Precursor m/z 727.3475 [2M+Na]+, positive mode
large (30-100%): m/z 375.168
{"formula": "C21H24N2O3", "instrument": "Bruker timsTOF Pro 2", "collision_energy": "stepped 20/40/60 eV", "ccs": "272.3"}
